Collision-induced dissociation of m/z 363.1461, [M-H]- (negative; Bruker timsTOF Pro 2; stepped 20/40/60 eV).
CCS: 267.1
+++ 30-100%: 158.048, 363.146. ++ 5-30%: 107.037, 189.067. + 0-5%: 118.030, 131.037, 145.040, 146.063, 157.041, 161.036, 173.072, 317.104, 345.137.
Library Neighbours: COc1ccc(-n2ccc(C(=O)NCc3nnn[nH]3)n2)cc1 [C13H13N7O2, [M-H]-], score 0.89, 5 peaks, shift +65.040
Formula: C20H20N4O3
Neutral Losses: H2O (water) to 345.137
Name: N-[2-(ethylcarbamoyl)phenyl]-1-(4-methoxyphenyl)-1H-pyrazole-3-carboxamide
Smiles: CCNC(=O)c1ccccc1NC(=O)c1ccn(-c2ccc(OC)cc2)n1
